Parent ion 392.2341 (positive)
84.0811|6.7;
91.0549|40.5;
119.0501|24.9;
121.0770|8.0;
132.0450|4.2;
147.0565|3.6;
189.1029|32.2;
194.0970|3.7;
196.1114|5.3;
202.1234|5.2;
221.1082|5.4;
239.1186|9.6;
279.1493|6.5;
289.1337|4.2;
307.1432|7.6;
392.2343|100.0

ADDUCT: [M+H]+
CANDIDATE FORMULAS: C24H29N3O2 (+2.2 ppm), C20H35ClFNO3 (-5.4 ppm), C22H28F3N3 (+8.4 ppm), C20H25N9 (+9.0 ppm); 44 CHNOPSFCl formulas within 10 ppm
FORMULA: C24H29N3O2
RDBE: 12
SMILES: O=C(NCc1cccc(NC(=O)C2CC2)c1)c1ccc(CN2CCCCC2)cc1
INSTRUMENT: Bruker timsTOF Pro 2
COLLISION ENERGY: 20/40/60 eV combined
CCS: 189.7
